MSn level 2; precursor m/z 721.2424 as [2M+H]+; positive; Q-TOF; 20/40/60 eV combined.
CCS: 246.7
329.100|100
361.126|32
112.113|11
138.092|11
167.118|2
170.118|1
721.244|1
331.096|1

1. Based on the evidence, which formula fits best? C15H24N2O4S2
2. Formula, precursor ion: C30H49N4O8S4+
3. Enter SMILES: COC1(C)CCCN(C(=O)NCc2ccc(S(C)(=O)=O)s2)CC1
